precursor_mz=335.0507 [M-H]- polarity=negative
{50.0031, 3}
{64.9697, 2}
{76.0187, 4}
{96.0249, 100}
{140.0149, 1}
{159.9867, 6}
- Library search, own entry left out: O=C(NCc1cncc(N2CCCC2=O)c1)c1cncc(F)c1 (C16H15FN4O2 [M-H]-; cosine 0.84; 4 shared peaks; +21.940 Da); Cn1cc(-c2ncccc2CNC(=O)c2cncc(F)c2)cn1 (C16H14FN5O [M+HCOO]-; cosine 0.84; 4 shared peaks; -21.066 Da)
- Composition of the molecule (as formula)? C15H13FN2O4S
- Annotated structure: O=C(O)C1Cc2ccccc2CN1S(=O)(=O)c1cncc(F)c1
- Instrument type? Orbitrap ID-X
- Which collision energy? NCE 60
